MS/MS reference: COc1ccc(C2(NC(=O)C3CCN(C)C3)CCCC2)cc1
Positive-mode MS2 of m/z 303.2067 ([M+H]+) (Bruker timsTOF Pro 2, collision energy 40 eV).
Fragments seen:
mz,intensity
82.065,2
84.081,18
91.054,2
112.076,29
121.065,100
129.103,32
134.073,2
175.112,59
CCS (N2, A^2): 179.4
